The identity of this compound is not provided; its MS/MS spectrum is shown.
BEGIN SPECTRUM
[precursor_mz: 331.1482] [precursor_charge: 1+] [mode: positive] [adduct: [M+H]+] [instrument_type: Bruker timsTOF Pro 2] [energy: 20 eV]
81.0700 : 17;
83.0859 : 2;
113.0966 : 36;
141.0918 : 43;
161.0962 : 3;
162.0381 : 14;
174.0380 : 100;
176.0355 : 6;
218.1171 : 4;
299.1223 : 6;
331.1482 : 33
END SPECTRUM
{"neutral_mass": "330.1402", "precursor_ion": "C18H23N2O2S+", "fragments": "299.1223 C17H19N2OS+; 174.0380 C10H8NS+; 162.0381 C9H8NS+; 141.0918 C8H13O2+; 113.0966 C7H13O+; 81.0700 C6H9+", "neutral_losses": "CH4O (methanol) to 299.1223", "formula": "C18H22N2O2S", "rdbe": "9", "groups": "amide, methoxy, benzene ring, thiazole", "smiles": "COCCC1(C(=O)NCc2cnc(-c3ccccc3)s2)CCC1"}
